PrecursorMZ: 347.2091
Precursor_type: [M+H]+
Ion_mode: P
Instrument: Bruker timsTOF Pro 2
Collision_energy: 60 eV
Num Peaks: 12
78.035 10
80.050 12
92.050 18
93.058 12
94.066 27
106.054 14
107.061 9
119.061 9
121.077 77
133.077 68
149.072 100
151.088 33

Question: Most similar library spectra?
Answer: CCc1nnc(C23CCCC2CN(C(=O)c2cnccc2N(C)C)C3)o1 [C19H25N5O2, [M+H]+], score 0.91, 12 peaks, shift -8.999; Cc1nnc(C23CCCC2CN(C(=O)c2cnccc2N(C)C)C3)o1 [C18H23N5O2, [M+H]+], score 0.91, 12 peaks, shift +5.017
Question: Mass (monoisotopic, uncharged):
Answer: 346.2005
Question: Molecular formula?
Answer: C18H26N4O3
Question: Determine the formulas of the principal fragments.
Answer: 151.088 C8H11N2O+, 149.072 C8H9N2O+, 133.077 C8H9N2+, 121.077 C7H9N2+, 94.066 C6H8N+
Question: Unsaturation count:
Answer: 8
Question: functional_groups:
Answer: amide; pyridine; piperidine
Question: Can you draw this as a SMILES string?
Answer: CN(C)c1ccncc1C(=O)N1CCC(C2OCCC2C(N)=O)CC1
